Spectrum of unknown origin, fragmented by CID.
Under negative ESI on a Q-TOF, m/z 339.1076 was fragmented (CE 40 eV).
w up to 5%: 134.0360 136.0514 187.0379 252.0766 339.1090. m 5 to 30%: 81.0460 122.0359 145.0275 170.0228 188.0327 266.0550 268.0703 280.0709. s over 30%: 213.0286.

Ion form [M-H]-; neutral M computed as 339.1076 + 1.0073 = 340.1149.
10 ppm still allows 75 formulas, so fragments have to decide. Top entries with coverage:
C15H15F3N4O2 +0.5 ppm, 100%
C13H12N10O2 +1.2 ppm, 100%
C8H15F3N10S -1.5 ppm, 100%
Both C15H15F3N4O2 and C13H12N10O2 annotate the same product ions, yet the formula is C15H15F3N4O2 (+0.5 ppm, RDBE 9).
Observed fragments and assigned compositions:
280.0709 C13H9F3N3O-, loss of C2H5NO
268.0703 C12H9F3N3O-, loss of C3H5NO
266.0550 C12H7F3N3O-, loss of C3H7NO
170.0228 C8H3F3N-, loss of C7H11N3O2
145.0275 C7H4F3-, loss of C8H10N4O2
122.0359 C5H4N3O-, loss of C10H10F3NO
81.0460 C4H5N2-, loss of C11H9F3N2O2
Fragment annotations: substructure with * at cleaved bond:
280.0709 *Cn1nc(NC(=O)c2ccc(C(F)(F)F)cc2)cc1C
268.0703 *n1nc(NC(=O)c2ccc(C(F)(F)F)cc2)cc1C
266.0550 *n1nc(NC(=O)c2ccc(C(F)(F)F)cc2)cc1C
145.0275 *c1ccc(C(F)(F)F)cc1
Match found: C15H15F3N4O2 / CNC(=O)Cn1nc(NC(=O)c2ccc(C(F)(F)F)cc2)cc1C
